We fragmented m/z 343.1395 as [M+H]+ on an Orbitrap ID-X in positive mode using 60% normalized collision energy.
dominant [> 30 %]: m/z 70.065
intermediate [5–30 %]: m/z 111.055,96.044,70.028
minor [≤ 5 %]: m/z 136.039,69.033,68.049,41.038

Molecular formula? C17H18N4O4. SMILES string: Cc1nccc(OC2CCN(C(=O)Nc3ccc4c(c3)OCO4)C2)n1.
